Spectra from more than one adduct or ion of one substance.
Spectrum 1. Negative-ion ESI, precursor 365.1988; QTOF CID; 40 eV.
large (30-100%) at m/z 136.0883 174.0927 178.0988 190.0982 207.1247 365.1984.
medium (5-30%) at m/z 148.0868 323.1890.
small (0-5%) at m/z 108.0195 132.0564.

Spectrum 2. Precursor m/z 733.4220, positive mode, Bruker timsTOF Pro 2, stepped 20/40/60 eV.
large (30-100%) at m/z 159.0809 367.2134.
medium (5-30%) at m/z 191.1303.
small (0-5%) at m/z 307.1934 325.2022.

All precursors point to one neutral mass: 366.2061 from 365.1988 as [M-H]-; 366.2074 from 733.4220 as [2M+H]+.
What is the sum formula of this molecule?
C21H26N4O2
Annotate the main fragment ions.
from the [M-H]- precursor, 207.1247 C10H15N4O-; 190.0982 C10H12N3O-; 178.0988 C9H12N3O-; 174.0927 C11H12NO-; 136.0883 C7H10N3-
Structure, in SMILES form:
CC(=O)Nc1c[nH]nc1C1CCCN(C(=O)c2ccc3c(c2)CCCC3)C1
Substance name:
N-{3-[1-(5,6,7,8-tetrahydronaphthalene-2-carbonyl)piperidin-3-yl]-1H-pyrazol-4-yl}acetamide
